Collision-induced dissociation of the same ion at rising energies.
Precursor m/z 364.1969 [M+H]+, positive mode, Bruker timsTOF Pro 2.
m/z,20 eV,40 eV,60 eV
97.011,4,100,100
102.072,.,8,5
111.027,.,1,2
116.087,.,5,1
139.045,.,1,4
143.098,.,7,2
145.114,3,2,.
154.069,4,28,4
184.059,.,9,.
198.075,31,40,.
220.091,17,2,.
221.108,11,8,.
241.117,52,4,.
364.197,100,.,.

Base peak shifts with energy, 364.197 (C18H27FN5S+) first, then 97.011 (C5H5S+) at the top of the ramp.
Formula: C18H26FN5S
Smiles: n1(C2CC2)c(C)nnc1CN(C)CC1CC(F)CN1Cc1cccs1
